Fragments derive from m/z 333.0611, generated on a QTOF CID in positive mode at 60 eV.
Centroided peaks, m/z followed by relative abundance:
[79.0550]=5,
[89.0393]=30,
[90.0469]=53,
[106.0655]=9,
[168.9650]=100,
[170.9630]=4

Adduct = [M+H]+
Formula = C16H17BrN2O
Smiles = CN(Cc1ccc(Br)cc1)C(C(N)=O)c1ccccc1
